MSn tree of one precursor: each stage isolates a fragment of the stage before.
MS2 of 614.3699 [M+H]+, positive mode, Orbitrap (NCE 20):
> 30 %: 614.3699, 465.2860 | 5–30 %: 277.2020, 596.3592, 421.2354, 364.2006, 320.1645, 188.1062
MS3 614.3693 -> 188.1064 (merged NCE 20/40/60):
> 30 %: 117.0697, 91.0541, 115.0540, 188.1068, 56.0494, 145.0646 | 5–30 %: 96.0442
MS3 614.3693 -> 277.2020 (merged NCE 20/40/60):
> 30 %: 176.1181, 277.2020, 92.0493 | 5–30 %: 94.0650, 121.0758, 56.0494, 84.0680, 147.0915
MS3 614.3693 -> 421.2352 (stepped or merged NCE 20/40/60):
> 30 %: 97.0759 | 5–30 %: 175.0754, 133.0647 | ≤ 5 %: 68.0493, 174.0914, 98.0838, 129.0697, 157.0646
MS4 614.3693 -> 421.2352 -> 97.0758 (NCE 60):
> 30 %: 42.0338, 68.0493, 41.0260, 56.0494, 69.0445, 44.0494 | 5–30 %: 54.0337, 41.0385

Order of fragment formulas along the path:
C36H48N5O4+ -(C24H34N4O3)-> C12H14NO+
C36H48N5O4+ -(C21H23NO3)-> C15H25N4O+
formula: C36H47N5O4
smiles: CC(C)(C)NC(=O)C1CN(Cc2cccnc2)CCN1CC(O)CC(Cc1ccccc1)C(=O)NC1c2ccccc2CC1O
name: indinavir
